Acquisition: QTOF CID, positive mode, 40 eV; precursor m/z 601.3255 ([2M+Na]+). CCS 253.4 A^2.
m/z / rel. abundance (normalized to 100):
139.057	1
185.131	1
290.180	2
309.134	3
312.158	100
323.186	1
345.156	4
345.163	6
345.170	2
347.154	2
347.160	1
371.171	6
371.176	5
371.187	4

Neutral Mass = 289.1678
Formula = C17H23NO3
Precursor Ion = C34H46N2NaO6+
Smiles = CC(C)=CCOc1cccc(C(=O)NCC2CCOC2)c1
